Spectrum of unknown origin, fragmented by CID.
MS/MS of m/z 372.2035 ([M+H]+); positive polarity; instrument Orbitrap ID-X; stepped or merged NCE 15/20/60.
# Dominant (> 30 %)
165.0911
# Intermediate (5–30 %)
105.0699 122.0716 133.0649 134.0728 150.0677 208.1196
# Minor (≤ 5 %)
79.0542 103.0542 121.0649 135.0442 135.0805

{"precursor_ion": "C19H26N5O3+", "fragments": "165.0911 C10H13O2+; 150.0677 C9H10O2+; 105.0699 C8H9+", "formula": "C19H25N5O3", "smiles": "COc1ccc(C(C)NC(=O)N2CCN(c3ncccn3)CC2)cc1OC"}
